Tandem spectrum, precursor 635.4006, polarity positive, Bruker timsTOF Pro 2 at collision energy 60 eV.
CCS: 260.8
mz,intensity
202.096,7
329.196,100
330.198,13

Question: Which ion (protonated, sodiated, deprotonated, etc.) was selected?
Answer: [2M+Na]+
Question: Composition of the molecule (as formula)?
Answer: C16H26N4O2
Question: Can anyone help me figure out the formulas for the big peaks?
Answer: 329.196 C16H26N4NaO2+; 202.096 C11H12N3O+
Question: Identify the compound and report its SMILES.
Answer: CC(C)CCn1ccc(NC(=O)N2CCC3(CCOC3)C2)n1
